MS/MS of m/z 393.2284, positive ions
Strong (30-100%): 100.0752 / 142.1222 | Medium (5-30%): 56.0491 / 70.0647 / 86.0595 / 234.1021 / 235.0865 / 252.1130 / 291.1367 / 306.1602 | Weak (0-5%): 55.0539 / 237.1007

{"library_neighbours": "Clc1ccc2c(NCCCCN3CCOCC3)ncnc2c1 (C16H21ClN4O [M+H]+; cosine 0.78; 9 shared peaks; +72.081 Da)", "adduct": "[M+H]+", "candidate_formulas": "C23H28N4O2 (-0.3 ppm), C20H32ClF3N2 (+1.3 ppm), C12H30F2N6O6 (+4.2 ppm); 29 CHNOPSFCl formulas within 5 ppm", "formula": "C23H28N4O2", "neutral_losses": "C4H9NO (morpholine) to 306.1602", "diagnostic_ions": "100.0752 = methylene-morpholinium", "groups": "methoxy, tertiary amine, benzene ring, morpholine, pyrimidine", "smiles": "CCC(CN1CCOCC1)Nc1nc(-c2ccc(OC)cc2)nc2ccccc12", "name": "2-(4-METHOXYPHENYL)-N-[1-(MORPHOLIN-4-YL)BUTAN-2-YL]QUINAZOLIN-4-AMINE", "instrument": "Orbitrap ID-X", "collision_energy": "60% (normalized)"}
